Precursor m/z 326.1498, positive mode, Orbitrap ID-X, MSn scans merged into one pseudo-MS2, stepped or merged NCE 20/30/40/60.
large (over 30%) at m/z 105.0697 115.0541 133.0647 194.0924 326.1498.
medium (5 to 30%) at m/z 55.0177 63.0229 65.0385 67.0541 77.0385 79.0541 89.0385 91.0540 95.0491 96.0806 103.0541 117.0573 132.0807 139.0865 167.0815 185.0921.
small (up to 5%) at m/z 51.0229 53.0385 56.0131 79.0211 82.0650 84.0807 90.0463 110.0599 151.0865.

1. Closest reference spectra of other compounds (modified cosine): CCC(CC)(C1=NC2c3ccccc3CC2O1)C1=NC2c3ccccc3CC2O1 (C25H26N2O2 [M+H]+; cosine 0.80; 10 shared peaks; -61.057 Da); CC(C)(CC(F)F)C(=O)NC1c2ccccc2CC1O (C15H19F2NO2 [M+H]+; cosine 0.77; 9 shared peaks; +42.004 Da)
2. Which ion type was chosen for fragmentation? [M+H-H2O]+
3. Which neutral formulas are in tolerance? C18H21N3O4 (-0.3 ppm), C15H25ClF3NO2 (+1.4 ppm), C13H30ClN3OS2 (+3.5 ppm), C21H20F3N (-4.9 ppm); 26 CHNOPSFCl formulas within 5 ppm
4. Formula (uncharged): C18H21N3O4
5. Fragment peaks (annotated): 194.0924 C9H12N3O2+; 139.0865 C7H11N2O+; 133.0647 C9H9O+; 115.0541 C9H7+; 105.0697 C8H9+
6. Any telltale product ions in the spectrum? 77.0385 = phenyl
7. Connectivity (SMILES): O=C(CN1C(=O)NC2(CCCC2)C1=O)NC1c2ccccc2CC1O
